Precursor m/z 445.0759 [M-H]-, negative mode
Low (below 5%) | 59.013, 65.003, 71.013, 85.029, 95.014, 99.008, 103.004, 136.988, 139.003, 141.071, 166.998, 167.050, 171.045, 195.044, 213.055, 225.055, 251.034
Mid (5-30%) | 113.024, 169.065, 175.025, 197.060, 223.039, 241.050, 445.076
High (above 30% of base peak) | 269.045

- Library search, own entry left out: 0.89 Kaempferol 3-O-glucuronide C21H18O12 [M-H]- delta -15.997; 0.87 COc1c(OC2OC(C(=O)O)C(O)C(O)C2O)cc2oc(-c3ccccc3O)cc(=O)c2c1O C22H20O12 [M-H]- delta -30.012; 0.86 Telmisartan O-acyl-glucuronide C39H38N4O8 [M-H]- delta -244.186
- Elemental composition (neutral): C21H18O11
- Exercise: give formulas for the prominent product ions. 269.045 C15H9O5-, 251.034 C15H7O4-, 241.050 C14H9O4-, 223.039 C14H7O3-, 175.025 C6H7O6-, 113.024 C5H5O3-, 85.029 C4H5O2-, 59.013 C2H3O2-
- Diagnostic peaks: 175.025 = glucuronate minus water; 113.024 = hexuronic-acid or hexose ring fragment; 59.013 = acetate or sugar cross-ring ion
- Classification: Flavonoids / Flavonoid glycosides
- Biosynthesis-based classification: Shikimates and Phenylpropanoids / Flavonoids
- Annotated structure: O=C(O)C1OC(Oc2cc3oc(-c4ccccc4)cc(=O)c3c(O)c2O)C(O)C(O)C1O
- Substance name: Baicalin
- Has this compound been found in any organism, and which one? Scutellaria baicalensis, Scutellaria lateriflora and others
- Which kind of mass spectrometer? Orbitrap ID-X
- CE: merged NCE 15/20/60
